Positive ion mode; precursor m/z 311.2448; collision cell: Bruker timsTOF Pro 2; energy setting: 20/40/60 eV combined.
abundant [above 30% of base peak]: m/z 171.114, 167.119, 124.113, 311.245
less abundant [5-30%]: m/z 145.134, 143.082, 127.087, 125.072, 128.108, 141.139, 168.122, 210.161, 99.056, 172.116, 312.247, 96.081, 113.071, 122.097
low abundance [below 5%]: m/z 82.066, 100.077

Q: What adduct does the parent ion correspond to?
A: [M+H]+
Q: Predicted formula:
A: C16H30N4O2
Q: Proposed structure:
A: C=CCN1CCC(NC(=O)NCCN2CCCOCC2)CC1
Q: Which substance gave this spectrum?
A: 1-[2-(1,4-oxazepan-4-yl)ethyl]-3-[1-(prop-2-en-1-yl)piperidin-4-yl]urea
